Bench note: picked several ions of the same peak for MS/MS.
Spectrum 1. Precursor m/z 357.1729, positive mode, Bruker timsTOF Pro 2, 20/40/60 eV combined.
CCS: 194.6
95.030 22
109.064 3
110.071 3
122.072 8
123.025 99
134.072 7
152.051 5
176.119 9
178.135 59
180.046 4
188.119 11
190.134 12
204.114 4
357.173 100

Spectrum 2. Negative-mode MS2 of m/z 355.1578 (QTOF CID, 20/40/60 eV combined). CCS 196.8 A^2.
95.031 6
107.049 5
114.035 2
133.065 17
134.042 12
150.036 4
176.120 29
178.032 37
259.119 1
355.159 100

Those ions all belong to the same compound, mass 356.1656 from 357.1729 as [M+H]+; 356.1651 from 355.1578 as [M-H]-.
FORMULA: C19H21FN4O2
FRAGMENTS: from the [M-H]- precursor, 178.032 C9H5FNO2-, 176.120 C10H14N3-, 134.042 C8H5FN-, 107.049 C7H7O-, 95.031 C6H4F-
SMILES: O=C(CNC(=O)c1ccc(F)cc1)Nc1ccc(N2CCCCC2)nc1
